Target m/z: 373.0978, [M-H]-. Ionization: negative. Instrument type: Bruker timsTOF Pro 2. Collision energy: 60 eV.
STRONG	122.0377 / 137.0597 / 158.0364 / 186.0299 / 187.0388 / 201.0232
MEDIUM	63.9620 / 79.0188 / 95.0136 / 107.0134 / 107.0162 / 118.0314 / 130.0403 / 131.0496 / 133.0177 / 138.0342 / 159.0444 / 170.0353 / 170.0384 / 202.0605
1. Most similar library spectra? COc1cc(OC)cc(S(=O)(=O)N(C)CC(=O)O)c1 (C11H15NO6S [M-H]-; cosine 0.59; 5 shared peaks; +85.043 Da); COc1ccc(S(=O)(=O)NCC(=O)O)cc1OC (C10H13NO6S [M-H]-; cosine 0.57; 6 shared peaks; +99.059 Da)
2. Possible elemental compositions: C17H18N4O4S (+0.5 ppm), C22H15FN2O3 (-4.3 ppm), C13H17F2N6O3P (-4.6 ppm), C13H24ClFN2O5S (-7.4 ppm), C20H20ClFN2S (+8.3 ppm); 137 CHNOPSFCl formulas within 10 ppm
3. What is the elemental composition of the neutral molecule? C17H18N4O4S
4. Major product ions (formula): 201.0232 C8H9O4S-, 137.0597 C8H9O2-, 63.9620 O2S-
5. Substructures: methoxy; sulfonamide; benzene ring; pyridine; pyrazole
6. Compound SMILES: COc1ccc(S(=O)(=O)Nc2ccn(Cc3ccccn3)n2)cc1OC
